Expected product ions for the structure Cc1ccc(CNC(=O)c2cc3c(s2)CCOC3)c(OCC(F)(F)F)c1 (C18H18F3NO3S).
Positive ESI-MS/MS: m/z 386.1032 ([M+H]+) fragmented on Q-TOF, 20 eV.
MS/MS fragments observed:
105.070:2[C8H9+] 167.017:88 196.043:12 203.068:100[C10H10F3O+] 386.104:32[C18H19F3NO3S+]
